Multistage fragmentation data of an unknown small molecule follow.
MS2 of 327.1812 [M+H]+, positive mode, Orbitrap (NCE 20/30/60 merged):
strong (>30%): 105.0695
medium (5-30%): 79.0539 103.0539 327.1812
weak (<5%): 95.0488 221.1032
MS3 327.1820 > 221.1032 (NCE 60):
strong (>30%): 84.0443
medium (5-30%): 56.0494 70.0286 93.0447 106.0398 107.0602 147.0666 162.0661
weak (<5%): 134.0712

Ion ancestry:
C18H23N4O2+ -(C8H10)-> C10H13N4O2+
1. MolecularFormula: C18H22N4O2
2. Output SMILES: Cc1ccccc1CN(C)C(=O)c1ccnc(N2CCOCC2)n1
